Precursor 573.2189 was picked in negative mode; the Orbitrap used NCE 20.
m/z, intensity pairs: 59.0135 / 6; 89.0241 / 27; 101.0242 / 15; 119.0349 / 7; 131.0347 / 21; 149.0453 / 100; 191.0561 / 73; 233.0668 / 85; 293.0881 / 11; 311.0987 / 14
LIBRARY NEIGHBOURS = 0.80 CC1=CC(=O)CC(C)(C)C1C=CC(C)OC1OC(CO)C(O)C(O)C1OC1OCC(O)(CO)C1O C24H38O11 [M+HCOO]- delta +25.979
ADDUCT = [M+HCOO]-
CANDIDATE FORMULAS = C25H36O12 (0.0 ppm), C23H39Cl2F5O3 (+2.0 ppm), C22H36N6O5S2 (+3.5 ppm), C20H38Cl2N6O6 (-4.3 ppm); 196 CHNOPSFCl formulas within 5 ppm
FORMULA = C25H36O12
SMILES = OCC=CC#CC#CC=CCCC(CCO)OC1OC(CO)C(O)C(O)C1OC1OCC(O)C(O)C1O
NAME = Coreoside b
